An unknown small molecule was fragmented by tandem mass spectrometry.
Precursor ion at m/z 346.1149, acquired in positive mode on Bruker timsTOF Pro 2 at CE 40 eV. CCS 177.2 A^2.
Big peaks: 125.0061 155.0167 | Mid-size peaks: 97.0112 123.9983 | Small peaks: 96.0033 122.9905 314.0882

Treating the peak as [M+H]+ leaves a neutral of 346.1149 - 1.0073 = 345.1076 Da.
10 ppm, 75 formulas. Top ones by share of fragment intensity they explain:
C13H17F2N5O2S +1.5 ppm, 100%
C15H23NO4S2 +2.2 ppm, 100%
C13H20N3O6P -3.9 ppm, 100%
C14H19NO9 +4.8 ppm, 100%
C16H16FN5OS +4.8 ppm, 100%
Tie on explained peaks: C15H23NO4S2 vs C14H19NO9. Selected C15H23NO4S2 at +2.2 ppm, RDBE 5.
How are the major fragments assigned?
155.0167 C7H7O2S+, loss of C8H17NO2S
125.0061 C6H5OS+, loss of C9H19NO3S
123.9983 C6H4OS+, loss of C9H20NO3S
97.0112 C5H5S+, loss of C10H19NO4S
Give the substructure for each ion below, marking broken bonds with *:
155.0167 *C(=O)c1cc(COC)cs1
125.0061 *c1cc(COC)cs1
123.9983 *Cc1csc(C(*)=O)c1
97.0112 *Cc1csc(*)c1
ID: COCc1csc(C(=O)N2CCS(=O)(=O)CC2C(C)(C)C)c1  FORMULA: C15H23NO4S2
